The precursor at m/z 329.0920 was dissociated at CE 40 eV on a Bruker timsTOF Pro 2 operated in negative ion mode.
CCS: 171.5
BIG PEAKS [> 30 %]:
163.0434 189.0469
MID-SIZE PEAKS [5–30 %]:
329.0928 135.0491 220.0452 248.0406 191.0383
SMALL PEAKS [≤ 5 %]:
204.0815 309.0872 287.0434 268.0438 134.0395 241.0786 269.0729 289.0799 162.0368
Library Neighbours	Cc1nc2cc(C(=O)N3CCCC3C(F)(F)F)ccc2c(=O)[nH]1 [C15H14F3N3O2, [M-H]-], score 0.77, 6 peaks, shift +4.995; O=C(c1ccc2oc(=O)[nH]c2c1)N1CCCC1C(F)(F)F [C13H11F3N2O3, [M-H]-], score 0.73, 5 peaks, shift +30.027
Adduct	[M-H]-
Neutral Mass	330.0991
Candidate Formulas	C15H14F4N2O2 (+0.4 ppm), C11H23ClN2O5S (-7.1 ppm), C11H19FO10 (+9.2 ppm); 75 CHNOPSFCl formulas within 10 ppm
Formula	C15H14F4N2O2
Fragments	248.0406 C12H6F2N2O2-, 191.0383 C10H6FNO2-, 189.0469 C10H6FN2O-, 163.0434 C9H6FNO-, 135.0491 C8H6FN-
Smiles	C=CCN(CC(F)(F)F)C(=O)c1cc2c(cc1F)NC(=O)CC2
